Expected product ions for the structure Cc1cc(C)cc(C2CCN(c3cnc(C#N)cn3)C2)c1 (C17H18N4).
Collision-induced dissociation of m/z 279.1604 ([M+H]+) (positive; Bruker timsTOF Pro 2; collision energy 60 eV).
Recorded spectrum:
strong [above 30% of base peak]: 106.040 [C5H4N3+]; 77.014 [C4HN2+]; 129.070 [C10H9+]; 104.025 [C5H2N3+]; 133.051 [C6H5N4+]; 128.062 [C10H8+]; 79.030 [C4H3N2+]; 91.055 [C7H7+]. medium [5-30%]: 115.054 [C9H7+]; 119.086 [C9H11+]; 105.070 [C8H9+]; 127.055 [C10H7+].
